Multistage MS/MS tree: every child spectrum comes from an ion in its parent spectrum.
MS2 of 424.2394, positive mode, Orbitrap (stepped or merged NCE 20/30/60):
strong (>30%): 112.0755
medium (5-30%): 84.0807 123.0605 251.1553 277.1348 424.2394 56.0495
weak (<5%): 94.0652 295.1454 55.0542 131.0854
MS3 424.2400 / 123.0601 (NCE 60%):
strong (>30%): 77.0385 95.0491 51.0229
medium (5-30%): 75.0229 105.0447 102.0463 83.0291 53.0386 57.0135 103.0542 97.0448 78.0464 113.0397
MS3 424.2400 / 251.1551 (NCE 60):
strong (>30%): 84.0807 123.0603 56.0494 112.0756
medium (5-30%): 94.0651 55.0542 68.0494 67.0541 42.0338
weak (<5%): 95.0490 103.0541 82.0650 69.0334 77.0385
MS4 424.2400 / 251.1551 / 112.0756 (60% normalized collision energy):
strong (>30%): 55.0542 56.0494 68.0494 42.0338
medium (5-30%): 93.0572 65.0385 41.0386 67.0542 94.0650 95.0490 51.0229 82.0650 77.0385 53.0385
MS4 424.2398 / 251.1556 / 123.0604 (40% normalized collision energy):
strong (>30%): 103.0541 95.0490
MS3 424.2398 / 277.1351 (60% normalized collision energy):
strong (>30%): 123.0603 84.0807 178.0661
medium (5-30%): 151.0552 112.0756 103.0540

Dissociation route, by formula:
C25H31FN3O2+, minus C17H23N3O2 gives C8H8F+
C25H31FN3O2+, minus C11H11NO gives C14H20FN2O+, minus C8H10FN gives C6H10NO+
C25H31FN3O2+, minus C11H11NO gives C14H20FN2O+, minus C6H12N2O gives C8H8F+
C25H31FN3O2+, minus C10H13N gives C15H18FN2O2+
ADDUCT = [M+H]+
FORMULA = C25H30FN3O2
SMILES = c1cc(CNC(=O)C2CCN(C(=O)NC3CC(c4ccccc4)C3)CC2)cc(F)c1C
